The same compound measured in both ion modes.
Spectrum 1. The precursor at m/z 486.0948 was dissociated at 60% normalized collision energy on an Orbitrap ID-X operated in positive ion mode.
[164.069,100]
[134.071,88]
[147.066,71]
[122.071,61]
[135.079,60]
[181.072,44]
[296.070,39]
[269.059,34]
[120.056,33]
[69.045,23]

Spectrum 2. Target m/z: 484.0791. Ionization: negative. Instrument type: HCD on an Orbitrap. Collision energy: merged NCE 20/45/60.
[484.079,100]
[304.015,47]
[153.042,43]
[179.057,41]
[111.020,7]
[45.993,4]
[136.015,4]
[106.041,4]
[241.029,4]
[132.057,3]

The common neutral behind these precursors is 485.0875 from 486.0948 as [M+H]+, 485.0864 from 484.0791 as [M-H]-.
1. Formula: C20H17Cl2N9O2
2. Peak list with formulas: from the [M-H]- precursor, 304.015 C13H8Cl2N5-; 153.042 C5H5N4O2-; 136.015 C5H2N3O2-; 106.041 C5H4N3-; 45.993 NO2-
3. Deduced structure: Nc1nc(NCCNc2ncc(-n3ccnc3)c(-c3ccc(Cl)cc3Cl)n2)ccc1[N+](=O)[O-]
